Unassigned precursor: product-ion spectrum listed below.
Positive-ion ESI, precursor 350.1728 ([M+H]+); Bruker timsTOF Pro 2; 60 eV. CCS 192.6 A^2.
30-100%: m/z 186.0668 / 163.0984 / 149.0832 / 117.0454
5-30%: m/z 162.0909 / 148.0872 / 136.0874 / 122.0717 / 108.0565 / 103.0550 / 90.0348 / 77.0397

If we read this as [M+H]+, the neutral should be 350.1728 - 1.0073 = 349.1655 Da.
Of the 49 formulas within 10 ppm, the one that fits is C18H19N7O (+1.2 ppm, RDBE 13).
Main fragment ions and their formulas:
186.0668 C10H8N3O+, loss of C8H12N4
163.0984 C8H11N4+, loss of C10H9N3O
149.0832 C7H9N4+, loss of C11H11N3O
117.0454 C7H5N2+, loss of C11H15N5O
77.0397 C6H5+, loss of C12H15N7O; phenyl
So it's CNc1cc2c(nn1)CCN(C(=O)c1nn(-c3ccccc3)nc1C)C2, which fits C18H19N7O.
